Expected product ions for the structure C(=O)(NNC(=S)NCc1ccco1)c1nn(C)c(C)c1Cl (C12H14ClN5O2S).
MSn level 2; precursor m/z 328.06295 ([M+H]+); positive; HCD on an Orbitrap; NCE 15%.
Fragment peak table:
81.03328 999 C5H5O+
157.01619 106 C6H6ClN2O+
174.04294 77 C6H9ClN3O+
175.02684 103
189.05365 531 C6H10ClN4O+
231.01022 72 C7H8ClN4OS+
328.06287 279 C12H15ClN5O2S+
